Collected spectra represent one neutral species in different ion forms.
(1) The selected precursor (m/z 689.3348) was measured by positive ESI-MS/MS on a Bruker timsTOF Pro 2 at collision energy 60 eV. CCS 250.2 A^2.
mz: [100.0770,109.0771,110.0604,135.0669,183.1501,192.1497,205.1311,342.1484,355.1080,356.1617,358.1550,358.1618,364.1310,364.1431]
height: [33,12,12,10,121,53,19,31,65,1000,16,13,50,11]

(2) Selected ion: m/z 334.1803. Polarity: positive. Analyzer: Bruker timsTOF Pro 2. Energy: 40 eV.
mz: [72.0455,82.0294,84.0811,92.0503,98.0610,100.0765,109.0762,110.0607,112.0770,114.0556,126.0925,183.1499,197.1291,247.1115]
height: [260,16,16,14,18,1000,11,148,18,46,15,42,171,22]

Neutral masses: 333.1728 from 689.3348 as [2M+Na]+, 333.1730 from 334.1803 as [M+H]+.
- Give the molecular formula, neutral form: C14H27N3O4S
- Peak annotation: from the [2M+Na]+ precursor, 356.1617 C14H27N3NaO4S+, 183.1501 C10H19N2O+, 100.0770 C5H10NO+
- What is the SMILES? CCN(CC)C(=O)N1CCCC(S(=O)(=O)N2CCOCC2)C1
